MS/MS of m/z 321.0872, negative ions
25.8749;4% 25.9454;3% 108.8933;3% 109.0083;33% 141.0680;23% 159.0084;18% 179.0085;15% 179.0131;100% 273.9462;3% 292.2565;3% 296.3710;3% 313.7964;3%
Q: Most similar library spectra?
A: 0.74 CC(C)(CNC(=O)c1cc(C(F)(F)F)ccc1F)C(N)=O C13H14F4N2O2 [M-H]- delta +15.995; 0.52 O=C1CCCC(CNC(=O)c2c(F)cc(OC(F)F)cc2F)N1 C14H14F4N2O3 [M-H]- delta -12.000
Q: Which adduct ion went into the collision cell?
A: [M-H]-
Q: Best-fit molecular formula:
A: C13H14F4N2O3
Q: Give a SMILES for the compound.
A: CC(C)C(NC(=O)c1c(F)cc(OC(F)F)cc1F)C(N)=O
Q: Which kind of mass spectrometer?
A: Bruker timsTOF Pro 2
Q: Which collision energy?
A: 40 eV
Q: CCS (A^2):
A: 170.8
